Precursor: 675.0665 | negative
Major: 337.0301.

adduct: [2M-H]-
neutral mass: 338.0373
formula: C14H11FN2O5S
instrument: Bruker timsTOF Pro 2
collision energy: 20 eV
ccs: 231.5
